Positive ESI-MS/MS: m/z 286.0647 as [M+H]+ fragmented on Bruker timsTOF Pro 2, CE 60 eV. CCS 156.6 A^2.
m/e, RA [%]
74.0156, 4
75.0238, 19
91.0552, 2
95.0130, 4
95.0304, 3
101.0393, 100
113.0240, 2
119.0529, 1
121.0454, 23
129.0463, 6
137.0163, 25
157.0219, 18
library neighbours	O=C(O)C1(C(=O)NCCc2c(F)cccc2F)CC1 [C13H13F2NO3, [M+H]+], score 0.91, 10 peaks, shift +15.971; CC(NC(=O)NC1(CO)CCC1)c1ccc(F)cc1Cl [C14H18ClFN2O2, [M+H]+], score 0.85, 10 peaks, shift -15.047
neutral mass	285.0568
formula	C13H13ClFNO3
fragments	157.0219 C8H7ClF+, 121.0454 C8H6F+, 74.0156 C6H2+
smiles	C1CC1(C(=O)O)C(=O)NCCc1c(F)cccc1Cl
